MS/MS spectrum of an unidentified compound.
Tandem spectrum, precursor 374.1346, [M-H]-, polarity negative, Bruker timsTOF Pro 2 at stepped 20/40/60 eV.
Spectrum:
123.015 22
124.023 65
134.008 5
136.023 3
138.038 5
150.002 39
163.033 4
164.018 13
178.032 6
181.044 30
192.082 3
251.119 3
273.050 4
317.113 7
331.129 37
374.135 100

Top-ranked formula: C19H22FN3O2S. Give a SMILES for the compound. CC(C)N(CC(=O)Nc1ccccc1SCC(N)=O)c1ccc(F)cc1.
